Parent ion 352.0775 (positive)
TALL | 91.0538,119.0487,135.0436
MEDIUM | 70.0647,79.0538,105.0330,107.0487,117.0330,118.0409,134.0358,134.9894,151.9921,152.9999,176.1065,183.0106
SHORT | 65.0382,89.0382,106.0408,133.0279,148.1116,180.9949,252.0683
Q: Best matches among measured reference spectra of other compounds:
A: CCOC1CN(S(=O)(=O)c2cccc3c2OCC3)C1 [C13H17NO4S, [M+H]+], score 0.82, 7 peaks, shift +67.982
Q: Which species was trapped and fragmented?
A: [M+H]+
Q: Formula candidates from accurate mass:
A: C7H14Cl2F3N9 (+0.3 ppm), C10H24Cl2N3O2PS (-0.5 ppm), C15H17N3O3S2 (-2.6 ppm), C23H13NOS (-4.4 ppm); 55 CHNOPSFCl formulas within 5 ppm
Q: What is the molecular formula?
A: C15H17N3O3S2
Q: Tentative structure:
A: Cc1ccc(C(=O)Nc2nccs2)cc1S(=O)(=O)N1CCCC1
Q: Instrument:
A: Orbitrap ID-X
Q: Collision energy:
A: NCE 60
